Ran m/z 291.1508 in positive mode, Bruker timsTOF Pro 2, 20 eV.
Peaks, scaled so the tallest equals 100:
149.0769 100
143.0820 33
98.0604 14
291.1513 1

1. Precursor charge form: [M+H]+
2. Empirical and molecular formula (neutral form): C16H19FN2O2
3. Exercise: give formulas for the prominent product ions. 149.0769 C10H10F+; 143.0820 C6H11N2O2+; 98.0604 C5H8NO+
4. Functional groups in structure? amide, lactam, benzene ring, aryl fluoride
5. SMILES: O=C(NC1CCCc2cc(F)ccc21)C1CCCC(=O)N1
6. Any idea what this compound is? (2R)-N-[(1R)-6-fluoro-1,2,3,4-tetrahydronaphthalen-1-yl]-6-oxopiperidine-2-carboxamide
